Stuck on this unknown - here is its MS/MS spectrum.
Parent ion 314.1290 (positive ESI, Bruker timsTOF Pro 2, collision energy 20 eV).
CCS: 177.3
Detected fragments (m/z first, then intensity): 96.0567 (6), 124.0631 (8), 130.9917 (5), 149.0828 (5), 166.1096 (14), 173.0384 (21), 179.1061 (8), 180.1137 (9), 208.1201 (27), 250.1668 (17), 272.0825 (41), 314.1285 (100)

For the [M+H]+ case the neutral comes to 314.1290 - 1.0073 = 313.1217 Da.
Of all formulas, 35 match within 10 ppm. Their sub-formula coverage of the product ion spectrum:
C12H16F5N3O +1.2 ppm, 90%
C10H24N3O4PS -2.5 ppm, 89%
C12H19N5O3S +2.8 ppm, 100%
C13H12FN9 +5.6 ppm, 87%
C13H20N3O4P +8.2 ppm, 90%
Top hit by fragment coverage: C12H19N5O3S [+2.8 ppm, RDBE 6]
Annotated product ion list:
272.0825 C9H14N5O3S+, loss of propene (C3H6)
173.0384 C6H9N2O2S+, loss of C6H11N3O
130.9917 C3H3N2O2S+, loss of C9H17N3O
96.0567 C4H6N3+, loss of C8H14N2O3S
Substructures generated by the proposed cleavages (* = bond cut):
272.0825 *n1cc(S(=O)(=O)Nc2noc(C(C)(C)C)n2)cn1
173.0384 *S(=O)(=O)c1cnn(C(C)C)c1
130.9917 *n1cc(S(*)(=O)=O)cn1
It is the C12H19N5O3S compound drawn as C(C)(C)n1cc(S(=O)(=O)Nc2noc(C(C)(C)C)n2)cn1.
